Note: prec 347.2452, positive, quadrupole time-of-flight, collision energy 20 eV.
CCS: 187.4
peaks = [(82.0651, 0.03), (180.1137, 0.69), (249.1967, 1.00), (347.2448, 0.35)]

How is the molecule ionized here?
[M+H]+
What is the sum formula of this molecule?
C19H30N4O2
Which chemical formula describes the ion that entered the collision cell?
C19H31N4O2+
Fragmentation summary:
249.1967 C15H25N2O+, 180.1137 C9H14N3O+, 82.0651 C5H8N+
Detected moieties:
amide; tertiary amine; piperidine; pyrrolidine
Deduced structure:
CCc1nc(C2CCCN2CC(=O)N2CCCC3CCCCC32)no1
